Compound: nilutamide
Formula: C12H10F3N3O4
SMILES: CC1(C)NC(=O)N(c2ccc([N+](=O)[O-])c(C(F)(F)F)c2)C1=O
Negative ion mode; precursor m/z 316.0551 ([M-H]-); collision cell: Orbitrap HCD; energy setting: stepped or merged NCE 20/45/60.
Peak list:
(41.9981 19) CNO-; (45.9930 5) NO2-; (55.0184 3) C3H3O-; (182.0052 3); (199.0368 5); (202.0113 14); (205.0224 20); (206.0063 2); (226.0478 4) C11H7F3NO-; (227.0557 5) C11H8F3NO-; (273.0485 50) C11H8F3N2O3-; (316.0543 100) C12H9F3N3O4-
